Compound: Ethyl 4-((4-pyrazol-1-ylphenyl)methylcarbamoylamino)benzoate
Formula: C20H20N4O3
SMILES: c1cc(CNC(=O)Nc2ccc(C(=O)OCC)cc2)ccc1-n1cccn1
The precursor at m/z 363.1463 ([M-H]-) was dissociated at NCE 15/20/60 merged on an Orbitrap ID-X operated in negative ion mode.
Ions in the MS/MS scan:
91.0424 (0.289)
92.0502 (0.093)
135.0324 (0.449)
136.0403 (0.078)
164.0716 (1.000)
363.1469 (0.112)
